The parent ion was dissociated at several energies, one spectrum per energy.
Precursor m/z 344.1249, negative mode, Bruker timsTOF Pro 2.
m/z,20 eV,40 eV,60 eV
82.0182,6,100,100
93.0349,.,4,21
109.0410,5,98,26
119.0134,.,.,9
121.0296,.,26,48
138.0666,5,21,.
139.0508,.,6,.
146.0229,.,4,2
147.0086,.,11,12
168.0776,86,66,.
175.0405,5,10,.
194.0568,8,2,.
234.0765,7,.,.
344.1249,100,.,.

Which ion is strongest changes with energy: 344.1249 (C17H18N3O5-) at the low end, 82.0182 (C3H2N2O-) at the high end.
Question: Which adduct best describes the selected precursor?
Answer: [M-H]-
Question: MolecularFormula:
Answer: C17H19N3O5
Question: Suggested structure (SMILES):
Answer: O=C(Cc1ccc2c(c1)OCCO2)NC1COCC1Oc1cn[nH]c1
